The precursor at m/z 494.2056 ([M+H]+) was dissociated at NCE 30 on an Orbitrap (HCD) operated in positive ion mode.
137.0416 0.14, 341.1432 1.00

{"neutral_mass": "493.1970", "formula": "C26H31N5OS2", "precursor_ion": "C26H32N5OS2+", "fragments": "341.1432 C18H21N4OS+; 137.0416 C8H9S+", "smiles": "CSc1ccc(CNC(=O)CSc2nccc(N3CCN(c4cc(C)ccc4C)CC3)n2)cc1"}
